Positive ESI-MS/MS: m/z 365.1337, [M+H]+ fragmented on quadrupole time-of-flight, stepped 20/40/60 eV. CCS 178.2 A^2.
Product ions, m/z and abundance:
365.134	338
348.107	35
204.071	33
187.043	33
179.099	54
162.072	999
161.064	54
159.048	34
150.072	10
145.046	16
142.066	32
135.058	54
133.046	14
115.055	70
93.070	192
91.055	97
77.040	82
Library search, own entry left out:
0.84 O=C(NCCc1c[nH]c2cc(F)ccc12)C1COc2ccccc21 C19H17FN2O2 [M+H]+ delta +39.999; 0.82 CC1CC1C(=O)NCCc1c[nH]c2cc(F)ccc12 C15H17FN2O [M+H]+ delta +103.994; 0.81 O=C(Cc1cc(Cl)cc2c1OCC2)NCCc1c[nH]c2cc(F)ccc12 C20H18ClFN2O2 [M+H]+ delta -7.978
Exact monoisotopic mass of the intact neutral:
364.1257
Q: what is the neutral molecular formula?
C18H21FN2O3S
Exercise: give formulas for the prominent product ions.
179.099 C10H12FN2+; 162.072 C10H9FN+; 161.064 C7H13O2S+
2D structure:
O=C(NCCc1c[nH]c2cc(F)ccc12)C1CC12CCS(=O)(=O)CC2
